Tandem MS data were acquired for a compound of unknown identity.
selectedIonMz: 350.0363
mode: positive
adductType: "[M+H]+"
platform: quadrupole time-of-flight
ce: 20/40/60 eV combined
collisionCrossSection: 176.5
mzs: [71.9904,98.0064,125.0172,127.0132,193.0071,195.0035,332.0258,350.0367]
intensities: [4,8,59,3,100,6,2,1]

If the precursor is [M+H]+, then M = 350.0363 - 1.0073 = 349.0290 Da.
Accurate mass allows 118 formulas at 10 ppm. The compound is C15H12ClN3O3S (+0.7 ppm, 11 rings plus double bonds).
Fragment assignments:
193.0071 C8H5N2O2S+, loss of C7H8ClNO
125.0172 C5H5N2S+, loss of C10H8ClNO3
Structural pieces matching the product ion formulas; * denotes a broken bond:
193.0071 *C(=O)c1cnc2sc(C)cn2c1=O
The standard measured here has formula C15H12ClN3O3S and structure Cc1cn2c(=O)c(C(=O)Nc3cc(Cl)cc(C)c3O)cnc2s1.
